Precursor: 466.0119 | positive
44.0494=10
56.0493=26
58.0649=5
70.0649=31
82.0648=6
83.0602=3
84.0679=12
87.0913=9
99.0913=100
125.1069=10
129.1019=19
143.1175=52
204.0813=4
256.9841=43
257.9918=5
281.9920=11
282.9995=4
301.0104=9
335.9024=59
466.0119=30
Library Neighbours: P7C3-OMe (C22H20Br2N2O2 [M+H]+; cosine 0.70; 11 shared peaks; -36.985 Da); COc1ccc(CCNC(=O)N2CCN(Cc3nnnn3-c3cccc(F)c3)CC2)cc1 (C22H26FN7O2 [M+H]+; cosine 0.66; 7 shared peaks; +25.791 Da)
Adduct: [M+H]+
Neutral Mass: 465.0051
Formula: C19H21Br2N3O
Class: Benzenoids > Benzene and substituted derivatives > Biphenyls and derivatives
Groups: alcohol, secondary amine, tertiary amine, benzene ring, indole, piperazine, aryl bromide
Smiles: c1cc(Br)cc2c3cc(Br)ccc3n(CC(O)CN3CCNCC3)c12
Instrument: Orbitrap ID-X
Collision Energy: NCE 20/45/60 merged
